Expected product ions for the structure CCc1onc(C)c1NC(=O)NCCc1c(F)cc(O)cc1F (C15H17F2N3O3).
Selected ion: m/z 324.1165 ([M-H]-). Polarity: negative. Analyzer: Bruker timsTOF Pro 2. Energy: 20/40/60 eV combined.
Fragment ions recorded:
"m/z","I(rel)","label"
"127.052","9","C5H7N2O2-"
"132.046","4","C8H6NO-"
"142.024","50",""
"150.037","10",""
"152.052","52",""
"155.032","4","C8H5F2O-"
"172.058","100","C8H8F2NO-"
"198.038","21","C9H6F2NO2-"
"220.079","3",""
"263.083","2","C13H12FN2O3-"
"304.111","3","C15H15FN3O3-"
"324.117","55","C15H16F2N3O3-"
Collision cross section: 170.9
